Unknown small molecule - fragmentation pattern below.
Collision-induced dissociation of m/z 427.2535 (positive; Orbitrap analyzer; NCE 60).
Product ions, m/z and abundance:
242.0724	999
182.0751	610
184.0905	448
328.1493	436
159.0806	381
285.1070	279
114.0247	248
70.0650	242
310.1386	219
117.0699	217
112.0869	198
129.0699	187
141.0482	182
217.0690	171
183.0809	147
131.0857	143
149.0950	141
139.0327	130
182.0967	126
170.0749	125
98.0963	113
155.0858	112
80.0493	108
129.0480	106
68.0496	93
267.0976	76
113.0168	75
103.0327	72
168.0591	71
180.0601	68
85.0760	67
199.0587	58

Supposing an [M+H]+ ion, M works out to 427.2535 - 1.0073 = 426.2462 Da.
A 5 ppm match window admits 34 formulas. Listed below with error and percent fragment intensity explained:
C21H35FN4O2S -0.6 ppm, 81%
C24H34N4OS +2.1 ppm, 84%
C16H30N10O4 +2.5 ppm, 62%
Equal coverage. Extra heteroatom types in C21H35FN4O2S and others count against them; C24H34N4OS stands (+2.1 ppm, RDBE 10).
Fragments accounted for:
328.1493 C18H22N3OS+, loss of C6H13N
285.1070 C16H17N2OS+, loss of C8H18N2
184.0905 C8H14N3S+, loss of C16H21NO
182.0751 C8H12N3S+, loss of C16H23NO
159.0806 C11H11O+, loss of C13H24N4S
114.0247 C4H6N2S+, loss of C20H29N2O
70.0650 C4H8N+, loss of C20H27N3OS
Substructure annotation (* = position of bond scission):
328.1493 *Cc1csc(N2CCN(C(=O)CCCc3ccccc3)CC2)n1
184.0905 *Cc1csc(N2CCN(*)CC2)n1
182.0751 *Cc1csc(N2CCN(*)CC2)n1
The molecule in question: 1-(4-{4-[(4-METHYLPIPERIDIN-1-YL)METHYL]-1,3-THIAZOL-2-YL}PIPERAZIN-1-YL)-4-PHENYLBUTAN-1-ONE (C24H34N4OS), SMILES CC1CCN(Cc2csc(N3CCN(C(=O)CCCc4ccccc4)CC3)n2)CC1.
